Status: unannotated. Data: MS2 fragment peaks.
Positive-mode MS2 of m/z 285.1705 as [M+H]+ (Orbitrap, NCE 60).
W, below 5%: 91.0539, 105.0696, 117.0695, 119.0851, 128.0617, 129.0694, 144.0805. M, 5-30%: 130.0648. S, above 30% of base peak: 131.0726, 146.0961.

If [M+H]+ is correct, the neutral compound is 285.1705 - 1.0073 = 284.1632 Da.
9 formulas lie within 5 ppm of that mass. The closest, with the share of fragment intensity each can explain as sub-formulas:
C16H20N4O -1.7 ppm, 100%
C8H22ClFN8 -2.7 ppm, 66%
C9H17FN10 +3.7 ppm, 100%
Peak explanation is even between C16H20N4O and C9H17FN10. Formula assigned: C16H20N4O (-1.7 ppm, RDBE 9).
Identify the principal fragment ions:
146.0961 C10H12N+, loss of C6H9N3O
131.0726 C9H9N+, loss of C7H12N3O
130.0648 C9H8N+, loss of C7H13N3O
Substructure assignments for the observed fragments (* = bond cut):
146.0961 *CN1CCc2ccc(C)cc21
131.0726 *N1CCc2ccc(C)cc21
130.0648 *N1CCc2ccc(C)cc21
The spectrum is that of 6-methyl-1-({5H,6H,8H,9H-[1,2,4]triazolo[4,3-d][1,4]oxazepin-3-yl}methyl)-2,3-dihydro-1H-indole, C16H20N4O, SMILES Cc1ccc2c(c1)N(Cc1nnc3n1CCOCC3)CC2.
